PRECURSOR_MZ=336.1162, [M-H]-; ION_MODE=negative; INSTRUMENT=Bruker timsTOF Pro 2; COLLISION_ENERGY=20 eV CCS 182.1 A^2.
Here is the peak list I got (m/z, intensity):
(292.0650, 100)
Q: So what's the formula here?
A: C16H17F2N3O3
Q: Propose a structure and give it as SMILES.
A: Cc1cc(F)c(CC(=O)NC2COCC2Oc2cn[nH]c2)cc1F
